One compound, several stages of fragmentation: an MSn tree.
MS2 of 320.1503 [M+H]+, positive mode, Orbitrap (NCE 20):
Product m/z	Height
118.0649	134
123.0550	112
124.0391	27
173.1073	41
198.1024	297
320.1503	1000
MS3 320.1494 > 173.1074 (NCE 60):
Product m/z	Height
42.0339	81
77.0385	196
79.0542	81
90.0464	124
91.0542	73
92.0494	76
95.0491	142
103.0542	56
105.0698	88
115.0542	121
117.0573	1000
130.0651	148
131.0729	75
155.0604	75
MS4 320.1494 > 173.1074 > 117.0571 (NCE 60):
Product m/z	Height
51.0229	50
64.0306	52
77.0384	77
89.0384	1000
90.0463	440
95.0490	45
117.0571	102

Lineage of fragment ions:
C18H18N5O+ -(C7H5N3O)-> C11H13N2+
1. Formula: C18H17N5O
2. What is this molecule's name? N'-[(E)-(3,5-dimethyl-1-phenyl-1H-pyrazol-4-yl)methylidene]pyridine-2-carbohydrazide
3. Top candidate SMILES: Cc1nn(-c2ccccc2)c(C)c1C=NNC(=O)c1ccccn1
